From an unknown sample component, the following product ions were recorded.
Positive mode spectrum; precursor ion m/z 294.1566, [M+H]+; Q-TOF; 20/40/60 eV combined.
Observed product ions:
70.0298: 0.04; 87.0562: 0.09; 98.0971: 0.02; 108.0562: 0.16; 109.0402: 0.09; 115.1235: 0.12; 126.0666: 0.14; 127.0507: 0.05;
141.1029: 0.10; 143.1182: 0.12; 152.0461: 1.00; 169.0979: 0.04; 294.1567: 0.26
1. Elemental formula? C13H19N5O3
2. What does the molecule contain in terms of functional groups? lactam; methoxy; urea; piperazine; pyrimidine
3. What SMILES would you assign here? COc1nccc(NC(=O)N2CCNC(=O)C2C(C)C)n1
